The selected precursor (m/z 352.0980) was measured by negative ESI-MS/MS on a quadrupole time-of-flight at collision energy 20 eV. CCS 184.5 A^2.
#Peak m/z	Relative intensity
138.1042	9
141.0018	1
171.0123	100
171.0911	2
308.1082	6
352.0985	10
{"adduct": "[M-H]-", "formula": "C15H19N3O5S", "groups": "carboxylic acid; methoxy; sulfonamide; benzene ring; pyrazole", "smiles": "CCCCc1cc(NS(=O)(=O)c2ccc(OC)c(C(=O)O)c2)[nH]n1"}
